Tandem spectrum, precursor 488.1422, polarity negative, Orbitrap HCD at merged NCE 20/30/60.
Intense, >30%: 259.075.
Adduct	[M+Cl]-
Neutral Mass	453.1722
Candidate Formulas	C14H32ClN3O11 (+0.6 ppm), C24H27N3O4S (+1.3 ppm), C23H32ClNO4S (-2.8 ppm), C16H32ClN7O2S2 (-4.3 ppm); 106 CHNOPSFCl formulas within 5 ppm
Formula	C24H27N3O4S
Smiles	O=C(NCCN1CCS(=O)(=O)CC1)C1CC(=O)N(c2ccc3c(c2)Cc2ccccc2-3)C1
